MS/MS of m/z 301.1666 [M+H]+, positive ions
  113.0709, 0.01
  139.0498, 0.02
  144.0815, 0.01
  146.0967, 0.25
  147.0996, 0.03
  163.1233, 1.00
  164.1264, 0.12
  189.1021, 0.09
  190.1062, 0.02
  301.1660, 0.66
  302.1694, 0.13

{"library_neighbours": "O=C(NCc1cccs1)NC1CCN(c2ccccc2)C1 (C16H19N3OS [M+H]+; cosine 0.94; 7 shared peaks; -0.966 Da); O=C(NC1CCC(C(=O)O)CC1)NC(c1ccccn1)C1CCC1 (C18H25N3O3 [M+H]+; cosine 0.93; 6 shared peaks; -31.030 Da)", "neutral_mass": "300.1586", "candidate_formulas": "C10H26Cl2N6 (-0.9 ppm), C16H20N4O2 (+2.3 ppm), C10H22F2N4O4 (-5.3 ppm), C9H25FN6S2 (+9.0 ppm); 25 CHNOPSFCl formulas within 10 ppm", "formula": "C16H20N4O2", "fragments": "189.1021 C11H13N2O+; 163.1233 C10H15N2+; 146.0967 C10H12N+", "smiles": "c1(N2CCC(NC(=O)Nc3c(C)noc3C)C2)ccccc1", "instrument": "Bruker timsTOF Pro 2", "collision_energy": "20 eV", "ccs": "173.5"}
